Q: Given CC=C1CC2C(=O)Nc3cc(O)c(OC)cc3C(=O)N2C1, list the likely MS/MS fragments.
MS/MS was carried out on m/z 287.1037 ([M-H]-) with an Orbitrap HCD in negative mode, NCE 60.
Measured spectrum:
MZ:41.998; intensity:56
MZ:108.022; intensity:31
MZ:120.009; intensity:38
MZ:122.024; intensity:23
MZ:124.040; intensity:35
MZ:133.017; intensity:19
MZ:150.019; intensity:46
MZ:152.035; intensity:22
MZ:178.014; intensity:28
MZ:243.077; intensity:24
MZ:244.084; intensity:100
MZ:272.079; intensity:55
